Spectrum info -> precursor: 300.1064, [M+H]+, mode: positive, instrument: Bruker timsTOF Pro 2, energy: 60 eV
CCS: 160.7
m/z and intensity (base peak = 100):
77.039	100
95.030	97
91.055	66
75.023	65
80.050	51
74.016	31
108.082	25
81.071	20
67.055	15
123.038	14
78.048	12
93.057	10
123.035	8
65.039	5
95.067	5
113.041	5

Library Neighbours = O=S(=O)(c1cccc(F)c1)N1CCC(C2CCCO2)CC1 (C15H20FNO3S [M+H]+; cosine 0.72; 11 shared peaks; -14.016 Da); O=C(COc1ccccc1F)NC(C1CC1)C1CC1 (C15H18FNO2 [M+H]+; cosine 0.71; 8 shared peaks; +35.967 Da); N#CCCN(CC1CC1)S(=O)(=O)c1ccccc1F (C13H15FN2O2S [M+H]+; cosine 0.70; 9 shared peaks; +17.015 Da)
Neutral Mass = 299.0991
Formula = C14H18FNO3S
Precursor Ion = C14H19FNO3S+
Smiles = COC1CC(NS(=O)(=O)c2ccccc2F)C12CCC2
